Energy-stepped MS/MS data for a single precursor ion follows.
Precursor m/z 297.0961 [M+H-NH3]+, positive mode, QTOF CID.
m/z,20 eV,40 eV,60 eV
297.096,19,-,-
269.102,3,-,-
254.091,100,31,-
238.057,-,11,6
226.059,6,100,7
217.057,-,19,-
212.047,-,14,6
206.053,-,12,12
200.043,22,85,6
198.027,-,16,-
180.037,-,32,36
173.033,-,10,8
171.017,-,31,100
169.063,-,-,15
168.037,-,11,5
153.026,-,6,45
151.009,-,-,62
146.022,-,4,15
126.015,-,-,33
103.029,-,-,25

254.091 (C12H11F3N3+) dominates at low energy and 171.017 (C7H2F3N2+) at high energy.
FRAGMENTS: 254.091 C12H11F3N3+, 226.059 C10H7F3N3+, 217.057 C12H7F2N2+, 200.043 C8H5F3N3+, 198.027 C8H3F3N3+, 180.037 C8H4F2N3+, 171.017 C7H2F3N2+, 168.037 C7H4F2N3+
FORMULA: C13H14F3N5O
SMILES: n1c(C(F)(F)F)ccc(C#N)c1NC1CCCN(C(N)=O)C1
